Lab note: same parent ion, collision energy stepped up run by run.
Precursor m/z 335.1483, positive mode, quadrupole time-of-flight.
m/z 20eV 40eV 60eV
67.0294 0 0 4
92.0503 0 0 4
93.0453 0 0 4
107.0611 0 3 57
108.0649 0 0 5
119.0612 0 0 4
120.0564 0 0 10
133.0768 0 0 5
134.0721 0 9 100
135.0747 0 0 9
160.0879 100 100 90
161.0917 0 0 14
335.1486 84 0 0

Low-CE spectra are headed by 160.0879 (C9H10N3+); high-CE spectra are headed by 134.0721 (C7H8N3+).
{"adduct": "[M+H]+", "formula": "C17H17F3N4", "smiles": "Cc1cc(C)n2cc(CNc3ccccc3CC(F)(F)F)nc2n1"}
